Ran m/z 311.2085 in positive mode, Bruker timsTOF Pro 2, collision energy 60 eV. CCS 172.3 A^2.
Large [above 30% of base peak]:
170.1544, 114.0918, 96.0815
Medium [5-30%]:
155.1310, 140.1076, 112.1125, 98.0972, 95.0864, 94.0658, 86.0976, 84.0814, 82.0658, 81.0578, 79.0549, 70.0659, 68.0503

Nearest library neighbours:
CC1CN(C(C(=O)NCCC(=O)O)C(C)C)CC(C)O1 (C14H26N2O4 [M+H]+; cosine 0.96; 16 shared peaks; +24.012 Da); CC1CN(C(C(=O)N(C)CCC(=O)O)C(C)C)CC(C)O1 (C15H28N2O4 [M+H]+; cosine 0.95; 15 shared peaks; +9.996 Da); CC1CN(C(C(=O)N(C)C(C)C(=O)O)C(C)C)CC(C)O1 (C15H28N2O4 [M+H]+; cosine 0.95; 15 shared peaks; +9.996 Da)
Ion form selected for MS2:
[M+H]+
Formulas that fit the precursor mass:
C12H27FN4O4 (-1.3 ppm), C15H26N4O3 (+2.4 ppm), C14H31ClN2O3 (-3.5 ppm); 13 CHNOPSFCl formulas within 10 ppm
Predicted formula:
C15H26N4O3
Structural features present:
amide; tertiary amine; morpholine
Propose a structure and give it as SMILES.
CC(C)C(C(=O)N(C)Cc1ncon1)N1CC(C)OC(C)C1
